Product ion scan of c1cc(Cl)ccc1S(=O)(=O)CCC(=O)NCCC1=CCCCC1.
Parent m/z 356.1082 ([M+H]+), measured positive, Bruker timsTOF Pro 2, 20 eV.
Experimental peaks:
strong (>30%): 230.988 [C9H8ClO3S+] 248.015 [C9H11ClNO3S+] 356.109 [C17H23ClNO3S+]
medium (5-30%): 109.102 [C8H13+] 158.967 [C6H4ClOS+] 260.015
weak (<5%): 180.138 [C11H18NO+]
CCS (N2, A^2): 182.7
